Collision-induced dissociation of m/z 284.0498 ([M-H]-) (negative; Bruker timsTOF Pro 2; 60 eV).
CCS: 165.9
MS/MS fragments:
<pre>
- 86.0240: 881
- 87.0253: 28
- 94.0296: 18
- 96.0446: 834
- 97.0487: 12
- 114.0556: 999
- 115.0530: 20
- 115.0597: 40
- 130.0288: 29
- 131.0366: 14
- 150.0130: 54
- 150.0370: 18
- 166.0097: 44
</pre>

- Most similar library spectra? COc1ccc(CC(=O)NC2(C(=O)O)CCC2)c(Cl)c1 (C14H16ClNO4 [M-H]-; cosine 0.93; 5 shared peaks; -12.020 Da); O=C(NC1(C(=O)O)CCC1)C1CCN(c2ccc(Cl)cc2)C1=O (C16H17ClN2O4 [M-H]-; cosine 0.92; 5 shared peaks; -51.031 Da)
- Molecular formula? C13H13ClFNO3
- what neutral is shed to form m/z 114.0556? C8H4ClFO
- Structure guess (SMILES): c1ccc(Cl)c(CC(=O)NC2(C(=O)O)CCC2)c1F
